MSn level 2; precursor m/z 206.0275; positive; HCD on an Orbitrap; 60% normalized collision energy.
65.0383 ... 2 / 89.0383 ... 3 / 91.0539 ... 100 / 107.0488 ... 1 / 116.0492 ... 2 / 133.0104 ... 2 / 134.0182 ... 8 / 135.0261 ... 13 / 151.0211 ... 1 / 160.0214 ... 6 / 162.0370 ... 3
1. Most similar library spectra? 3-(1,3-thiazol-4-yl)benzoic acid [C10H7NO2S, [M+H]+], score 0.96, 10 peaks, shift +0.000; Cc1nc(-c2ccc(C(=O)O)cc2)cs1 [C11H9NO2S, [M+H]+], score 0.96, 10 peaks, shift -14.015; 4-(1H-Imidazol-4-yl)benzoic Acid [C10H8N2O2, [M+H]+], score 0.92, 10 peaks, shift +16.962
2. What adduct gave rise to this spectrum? [M+H]+
3. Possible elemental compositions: C8HF2N5 (+1.1 ppm), C4H6F3NO5 (+2.0 ppm), C5H10F3NS2 (-2.2 ppm), C10H7NO2S (+2.3 ppm); 6 CHNOPSFCl formulas within 5 ppm
4. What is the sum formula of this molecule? C10H7NO2S
5. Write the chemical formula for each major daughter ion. 160.0214 C9H6NS+
6. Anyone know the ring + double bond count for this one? 8
7. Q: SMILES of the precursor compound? O=C(O)c1ccc(-c2cscn2)cc1
